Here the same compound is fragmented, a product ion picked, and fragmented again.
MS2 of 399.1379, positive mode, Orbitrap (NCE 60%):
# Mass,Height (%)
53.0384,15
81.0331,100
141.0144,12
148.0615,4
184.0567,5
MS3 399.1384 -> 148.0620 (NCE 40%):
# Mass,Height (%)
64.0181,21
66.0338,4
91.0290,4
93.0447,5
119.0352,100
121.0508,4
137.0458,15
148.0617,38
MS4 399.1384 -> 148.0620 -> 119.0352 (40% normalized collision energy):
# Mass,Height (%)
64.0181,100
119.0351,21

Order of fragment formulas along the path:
C19H17F2N6O2+ -(C13H11F2NO2)-> C6H6N5+ -(CH3N)-> C5H3N4+
1. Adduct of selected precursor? [M+H]+
2. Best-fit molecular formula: C19H16F2N6O2
3. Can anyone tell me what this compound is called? 2,4-difluoro-N-(2-(4-((furan-2-ylmethyl)amino)-1H-pyrazolo(3,4-d)pyrimidin-1-yl)ethyl)benzamide
4. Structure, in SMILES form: O=C(NCCn1ncc2c(NCc3ccco3)ncnc21)c1ccc(F)cc1F
